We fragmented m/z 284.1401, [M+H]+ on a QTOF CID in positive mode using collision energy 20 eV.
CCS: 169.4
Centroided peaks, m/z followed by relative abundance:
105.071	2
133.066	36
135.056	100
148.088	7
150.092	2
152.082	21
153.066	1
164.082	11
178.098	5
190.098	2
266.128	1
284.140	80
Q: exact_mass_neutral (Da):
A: 283.1321
Q: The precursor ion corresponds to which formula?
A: C16H18N3O2+
Q: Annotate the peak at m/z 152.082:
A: C7H10N3O+
Q: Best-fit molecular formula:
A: C16H17N3O2
Q: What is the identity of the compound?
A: 5-cyclopropyl-N-[(2,3-dihydro-1-benzofuran-2-yl)methyl]-1H-pyrazole-3-carboxamide
Q: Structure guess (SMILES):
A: O=C(NCC1Cc2ccccc2O1)c1cc(C2CC2)[nH]n1
